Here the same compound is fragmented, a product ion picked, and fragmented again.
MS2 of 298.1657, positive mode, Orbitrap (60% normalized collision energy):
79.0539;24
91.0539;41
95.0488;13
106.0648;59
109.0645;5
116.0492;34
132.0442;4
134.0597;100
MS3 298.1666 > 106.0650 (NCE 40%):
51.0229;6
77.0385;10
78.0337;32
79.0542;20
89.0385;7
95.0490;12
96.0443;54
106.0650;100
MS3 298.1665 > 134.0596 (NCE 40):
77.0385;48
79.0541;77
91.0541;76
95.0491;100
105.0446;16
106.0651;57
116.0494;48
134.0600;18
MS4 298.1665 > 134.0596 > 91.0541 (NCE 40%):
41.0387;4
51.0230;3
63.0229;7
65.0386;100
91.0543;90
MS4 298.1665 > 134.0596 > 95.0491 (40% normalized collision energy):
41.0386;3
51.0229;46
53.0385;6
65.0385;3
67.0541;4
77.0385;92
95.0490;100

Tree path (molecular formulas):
C16H20N5O+ -(C9H12N4O)-> C7H8N+
C16H20N5O+ -(C8H12N4)-> C8H8NO+ -(CHNO)-> C7H7+
C16H20N5O+ -(C8H12N4)-> C8H8NO+ -(C2HN)-> C6H7O+
- How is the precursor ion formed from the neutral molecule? [M+H]+
- What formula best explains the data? C16H19N5O
- Predicted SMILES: CNc1ccccc1C(=O)N1CCN(c2cnccn2)CC1
- Can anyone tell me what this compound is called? N-methyl-2-[4-(pyrazin-2-yl)piperazine-1-carbonyl]aniline
